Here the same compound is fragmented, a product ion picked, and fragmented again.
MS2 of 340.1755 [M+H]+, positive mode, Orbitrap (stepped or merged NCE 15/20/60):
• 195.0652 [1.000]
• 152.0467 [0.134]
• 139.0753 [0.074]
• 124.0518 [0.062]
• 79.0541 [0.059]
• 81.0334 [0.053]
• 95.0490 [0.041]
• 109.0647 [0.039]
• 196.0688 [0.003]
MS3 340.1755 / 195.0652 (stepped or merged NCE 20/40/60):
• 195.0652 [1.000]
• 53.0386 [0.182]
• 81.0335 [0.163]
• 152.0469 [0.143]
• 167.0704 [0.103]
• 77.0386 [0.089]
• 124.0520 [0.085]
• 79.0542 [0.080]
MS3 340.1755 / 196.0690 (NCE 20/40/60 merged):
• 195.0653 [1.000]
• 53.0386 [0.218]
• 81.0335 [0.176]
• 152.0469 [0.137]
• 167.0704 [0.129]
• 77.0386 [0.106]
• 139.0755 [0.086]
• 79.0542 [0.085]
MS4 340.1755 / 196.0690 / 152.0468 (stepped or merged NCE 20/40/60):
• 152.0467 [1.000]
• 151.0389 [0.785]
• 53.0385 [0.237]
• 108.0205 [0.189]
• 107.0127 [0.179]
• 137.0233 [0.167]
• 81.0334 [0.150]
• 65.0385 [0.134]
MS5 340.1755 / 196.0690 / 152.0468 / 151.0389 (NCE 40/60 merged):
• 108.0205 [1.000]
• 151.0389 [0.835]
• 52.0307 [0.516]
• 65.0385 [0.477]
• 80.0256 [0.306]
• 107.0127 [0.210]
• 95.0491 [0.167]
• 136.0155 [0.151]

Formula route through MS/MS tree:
C17H26NO6+, minus C7H15NO2 gives C10H11O4+
1. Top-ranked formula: C17H25NO6
2. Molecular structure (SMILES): COC(=O)C(CC(C)C)NC(=O)c1cc(OC)c(OC)c(OC)c1
